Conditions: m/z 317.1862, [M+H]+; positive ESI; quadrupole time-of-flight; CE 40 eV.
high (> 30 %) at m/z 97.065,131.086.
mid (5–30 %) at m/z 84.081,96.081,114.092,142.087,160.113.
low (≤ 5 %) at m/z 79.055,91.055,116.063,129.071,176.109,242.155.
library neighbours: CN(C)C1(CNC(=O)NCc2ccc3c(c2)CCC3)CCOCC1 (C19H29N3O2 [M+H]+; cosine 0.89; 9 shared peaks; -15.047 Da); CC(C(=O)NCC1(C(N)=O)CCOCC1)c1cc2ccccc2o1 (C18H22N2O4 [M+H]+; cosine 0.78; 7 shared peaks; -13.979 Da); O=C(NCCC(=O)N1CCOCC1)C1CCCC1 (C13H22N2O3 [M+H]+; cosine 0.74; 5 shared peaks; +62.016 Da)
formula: C18H24N2O3
fragments: 160.113 C11H14N+, 131.086 C10H11+, 114.092 C6H12NO+, 97.065 C6H9O+, 84.081 C5H10N+
diagnostic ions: 91.055 = benzyl/tropylium
smiles: NC(=O)C1(CNC(=O)Cc2ccc3c(c2)CCC3)CCOCC1
